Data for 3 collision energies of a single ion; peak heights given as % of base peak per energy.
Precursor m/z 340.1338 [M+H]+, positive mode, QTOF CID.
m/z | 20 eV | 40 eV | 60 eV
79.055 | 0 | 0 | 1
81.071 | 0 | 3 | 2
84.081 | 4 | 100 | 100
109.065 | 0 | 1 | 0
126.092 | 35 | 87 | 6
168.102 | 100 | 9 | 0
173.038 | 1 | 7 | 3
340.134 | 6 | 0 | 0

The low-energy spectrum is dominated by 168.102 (C9H14NO2+), the high-energy spectrum by 84.081 (C5H10N+).
FRAGMENTS: 168.102 C9H14NO2+, 126.092 C7H12NO+, 84.081 C5H10N+
FORMULA: C15H21N3O4S
SMILES: Cc1nc(NC(=O)CC2CCCCN2C(C)=O)sc1C(=O)OC
